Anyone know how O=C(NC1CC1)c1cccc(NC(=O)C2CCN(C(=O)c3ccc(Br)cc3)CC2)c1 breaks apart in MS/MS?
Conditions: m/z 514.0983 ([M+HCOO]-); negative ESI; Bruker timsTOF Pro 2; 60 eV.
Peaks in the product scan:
mz | intensity | Annotation
291.998 | 2.5 | C13H11BrNO2-
269.132 | 4.5 | 
266.020 | 5.5 | C12H13BrNO-
264.000 | 2.3 | 
201.066 | 12.5 | C11H9N2O2-
197.957 | 30.1 | C7H5BrNO-
175.089 | 100.0 | C10H11N2O-
154.949 | 4.0 | C6H4Br-
148.078 | 2.8 | C9H10NO-
148.075 | 2.4 | 
108.045 | 3.1 | C6H6NO-
93.036 | 3.2 | C6H5O-
92.050 | 12.6 | C6H6N-
78.919 | 44.6 | Br-
Ion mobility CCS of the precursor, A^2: 226.8
